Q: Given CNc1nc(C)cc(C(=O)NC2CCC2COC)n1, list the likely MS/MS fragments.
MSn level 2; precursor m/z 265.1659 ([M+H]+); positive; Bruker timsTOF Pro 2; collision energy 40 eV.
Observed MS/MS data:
productMz 81.046, i 24
productMz 82.067, i 4
productMz 95.061, i 85
productMz 97.077, i 8
productMz 122.072, i 100
productMz 124.088, i 5
productMz 138.103, i 94
productMz 148.088, i 5
productMz 149.084, i 3
productMz 150.103, i 3
productMz 165.114, i 78
productMz 205.109, i 3
